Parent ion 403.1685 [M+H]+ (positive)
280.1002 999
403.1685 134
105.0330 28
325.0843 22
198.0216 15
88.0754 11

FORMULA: C21H26N2O4S
FRAGMENTS: 280.1002 C14H18NO3S+
SMILES: COc1ccccc1NC(=O)c1ccc(S(=O)(=O)N(C)C2CCCCC2)cc1
NAME: 4-[cyclohexyl(methyl)sulfamoyl]-N-(2-methoxyphenyl)benzamide
INSTRUMENT: Orbitrap ID-X
COLLISION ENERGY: NCE 20
